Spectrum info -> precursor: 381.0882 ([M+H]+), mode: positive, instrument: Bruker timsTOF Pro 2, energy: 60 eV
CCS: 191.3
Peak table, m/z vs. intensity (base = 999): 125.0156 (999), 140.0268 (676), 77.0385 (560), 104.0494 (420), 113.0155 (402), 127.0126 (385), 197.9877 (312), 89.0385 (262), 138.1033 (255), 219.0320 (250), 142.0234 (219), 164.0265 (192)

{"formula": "C17H18Cl2N4O2", "smiles": "CCN1CCN(c2cnn(-c3ccc(C)c(Cl)c3)c(=O)c2Cl)CC1=O"}
